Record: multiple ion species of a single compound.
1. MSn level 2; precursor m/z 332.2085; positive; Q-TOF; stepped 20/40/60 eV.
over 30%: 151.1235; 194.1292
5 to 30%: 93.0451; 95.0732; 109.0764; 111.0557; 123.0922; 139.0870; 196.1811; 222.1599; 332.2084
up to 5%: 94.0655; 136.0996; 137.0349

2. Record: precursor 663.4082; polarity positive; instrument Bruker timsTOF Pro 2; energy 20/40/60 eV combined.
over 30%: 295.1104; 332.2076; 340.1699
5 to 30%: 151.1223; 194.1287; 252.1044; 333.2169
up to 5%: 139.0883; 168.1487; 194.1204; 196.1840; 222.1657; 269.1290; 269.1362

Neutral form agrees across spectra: 331.2012 from 332.2085 as [M+H]+, 331.2005 from 663.4082 as [2M+H]+.
Q: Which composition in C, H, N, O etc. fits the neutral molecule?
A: C17H25N5O2
Q: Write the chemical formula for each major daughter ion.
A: from the [M+H]+ precursor, 194.1292 C10H16N3O+, 151.1235 C9H15N2+, 139.0870 C7H11N2O+, 123.0922 C7H11N2+, 111.0557 C5H7N2O+
Q: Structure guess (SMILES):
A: CCOc1ncccc1NC(=O)NC(C)Cc1c(C)nn(C)c1C
Q: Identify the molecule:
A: 1-(2-ethoxypyridin-3-yl)-3-[1-(1,3,5-trimethyl-1H-pyrazol-4-yl)propan-2-yl]urea
